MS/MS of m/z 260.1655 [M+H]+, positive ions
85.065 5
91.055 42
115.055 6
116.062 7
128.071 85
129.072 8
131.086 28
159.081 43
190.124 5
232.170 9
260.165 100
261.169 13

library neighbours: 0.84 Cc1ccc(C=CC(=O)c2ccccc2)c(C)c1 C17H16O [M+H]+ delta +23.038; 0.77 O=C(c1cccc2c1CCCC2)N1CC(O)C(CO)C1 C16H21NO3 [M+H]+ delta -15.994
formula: C16H21NO2
diagnostic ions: 91.055 = benzyl/tropylium
rdbe: 7
groups: amide, alcohol, benzene ring, pyrrolidine
smiles: O=C(N1CCC(CO)C1)C1(Cc2ccccc2)CC1
instrument: Bruker timsTOF Pro 2
collision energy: stepped 20/40/60 eV
ccs: 157.8
